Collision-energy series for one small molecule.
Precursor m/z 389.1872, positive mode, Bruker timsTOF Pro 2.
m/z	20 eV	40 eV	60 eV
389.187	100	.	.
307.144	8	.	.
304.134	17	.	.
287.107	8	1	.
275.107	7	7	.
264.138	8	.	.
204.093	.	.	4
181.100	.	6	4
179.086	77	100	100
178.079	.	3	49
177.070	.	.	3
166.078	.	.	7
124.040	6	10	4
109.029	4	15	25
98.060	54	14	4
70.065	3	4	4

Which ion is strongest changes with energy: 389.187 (C24H25N2O3+) at the low end, 179.086 (C14H11+) at the high end.
Adduct: [M+H]+
Formula: C24H24N2O3
Smiles: Cc1occc1C(=O)NCc1ccccc1-c1ccc(CN2CCCC2=O)cc1
Name: 2-methyl-N-({4'-[(2-oxopyrrolidin-1-yl)methyl]-[1,1'-biphenyl]-2-yl}methyl)furan-3-carboxamide
